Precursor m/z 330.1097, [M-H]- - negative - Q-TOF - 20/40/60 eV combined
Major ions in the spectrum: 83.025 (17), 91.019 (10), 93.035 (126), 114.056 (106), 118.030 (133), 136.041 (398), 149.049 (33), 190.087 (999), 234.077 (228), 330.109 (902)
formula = C16H17N3O5
smiles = Cc1nc(COc2ccccc2C(=O)N2CCC(C(=O)O)C2)no1
